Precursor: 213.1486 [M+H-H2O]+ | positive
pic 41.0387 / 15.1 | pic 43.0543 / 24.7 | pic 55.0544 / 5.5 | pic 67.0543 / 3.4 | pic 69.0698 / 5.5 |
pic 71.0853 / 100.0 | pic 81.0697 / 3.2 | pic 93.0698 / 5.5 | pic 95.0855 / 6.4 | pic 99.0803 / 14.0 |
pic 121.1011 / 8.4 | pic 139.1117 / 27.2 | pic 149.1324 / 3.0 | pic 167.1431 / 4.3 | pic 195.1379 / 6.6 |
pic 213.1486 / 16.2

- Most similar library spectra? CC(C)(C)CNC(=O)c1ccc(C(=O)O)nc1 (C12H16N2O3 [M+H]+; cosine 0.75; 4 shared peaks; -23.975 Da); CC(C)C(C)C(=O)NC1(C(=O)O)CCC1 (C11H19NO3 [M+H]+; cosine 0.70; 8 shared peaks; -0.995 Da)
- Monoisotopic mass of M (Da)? 230.1518
- Candidate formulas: C12H22O4 (+0.3 ppm)
- Determine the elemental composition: C12H22O4
- Identify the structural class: Oxolanes
- Connectivity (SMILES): CCC(O)C(C)C1CCC(C(C)C(=O)O)O1
- Instrument: Orbitrap ID-X
- Energy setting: stepped or merged NCE 20/30/60
